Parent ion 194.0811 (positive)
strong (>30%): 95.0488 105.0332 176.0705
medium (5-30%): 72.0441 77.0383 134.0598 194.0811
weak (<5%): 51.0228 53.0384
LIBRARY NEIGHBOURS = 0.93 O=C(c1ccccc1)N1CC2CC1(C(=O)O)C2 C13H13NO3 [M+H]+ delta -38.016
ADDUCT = [M+H]+
FORMULA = C10H11NO3
FRAGMENTS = 176.0705 C10H10NO2+; 105.0332 C7H5O+; 77.0383 C6H5+
NEUTRAL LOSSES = H2O (water) to 176.0705
DIAGNOSTIC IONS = 105.0332 = benzoyl; 77.0383 = phenyl
CLASS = Benzenoids / Benzene and substituted derivatives
SMILES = c1ccccc1C(=O)NCCC(=O)O
NAME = Betamipron
INSTRUMENT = Orbitrap ID-X
COLLISION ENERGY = stepped or merged NCE 15/20/60
